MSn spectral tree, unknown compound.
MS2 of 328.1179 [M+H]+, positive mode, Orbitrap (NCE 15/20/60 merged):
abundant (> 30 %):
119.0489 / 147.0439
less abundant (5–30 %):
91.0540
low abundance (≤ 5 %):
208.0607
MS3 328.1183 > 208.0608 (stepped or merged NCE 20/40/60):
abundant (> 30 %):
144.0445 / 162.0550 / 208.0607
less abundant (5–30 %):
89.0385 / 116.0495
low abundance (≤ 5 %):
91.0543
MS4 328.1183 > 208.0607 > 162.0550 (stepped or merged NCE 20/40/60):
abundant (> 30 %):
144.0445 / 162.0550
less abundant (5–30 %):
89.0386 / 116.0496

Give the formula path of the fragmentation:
C18H18NO5+ -(C8H8O)-> C10H10NO4+ -(CH2O2)-> C9H8NO2+
1. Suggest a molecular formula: C18H17NO5
2. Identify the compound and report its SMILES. c1(O)ccc(C=CC(=O)NC(Cc2ccc(O)cc2)C(=O)O)cc1
3. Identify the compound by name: (2S)-3-(4-hydroxyphenyl)-2-[3-(4-hydroxyphenyl)prop-2-enamido]propanoic acid
4. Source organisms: Theobroma cacao, Allium atroviolaceum
